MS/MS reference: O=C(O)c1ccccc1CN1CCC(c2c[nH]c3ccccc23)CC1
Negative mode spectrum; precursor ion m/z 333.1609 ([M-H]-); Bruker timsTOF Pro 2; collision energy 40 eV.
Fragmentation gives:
intense (over 30%): 142.066,289.172. moderate (5 to 30%): 156.081,197.109. faint (up to 5%): 155.073.
